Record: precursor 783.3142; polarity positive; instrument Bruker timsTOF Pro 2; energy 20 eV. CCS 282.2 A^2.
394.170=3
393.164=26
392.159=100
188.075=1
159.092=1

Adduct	[2M+H]+
Neutral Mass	391.1532
Formula	C22H21N3O4
Fragments	392.159 C22H22N3O4+
Smiles	O=C(NC(Cc1c[nH]c2ccccc12)C(=O)O)c1ccc(N2CCCC2=O)cc1
